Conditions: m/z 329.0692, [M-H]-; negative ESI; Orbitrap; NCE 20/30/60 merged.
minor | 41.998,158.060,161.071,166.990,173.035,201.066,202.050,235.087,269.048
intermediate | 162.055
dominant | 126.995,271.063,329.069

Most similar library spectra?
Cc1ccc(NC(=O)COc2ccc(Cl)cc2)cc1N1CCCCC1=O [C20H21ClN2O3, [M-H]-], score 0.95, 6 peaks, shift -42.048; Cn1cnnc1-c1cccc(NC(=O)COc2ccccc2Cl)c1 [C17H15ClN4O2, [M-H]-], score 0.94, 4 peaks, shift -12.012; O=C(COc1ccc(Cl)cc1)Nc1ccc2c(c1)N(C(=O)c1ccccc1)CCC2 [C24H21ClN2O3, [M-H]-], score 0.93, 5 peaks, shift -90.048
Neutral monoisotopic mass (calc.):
330.0771
Top-ranked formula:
C17H15ClN2O3
Label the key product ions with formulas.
271.063 C15H12ClN2O-; 201.066 C11H9N2O2-; 162.055 C9H8NO2-; 126.995 C6H4ClO-
Key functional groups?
amide, lactam, benzene ring, aryl chloride
What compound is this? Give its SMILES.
O=C(COc1ccc(Cl)cc1)Nc1ccc2c(c1)CCC(=O)N2
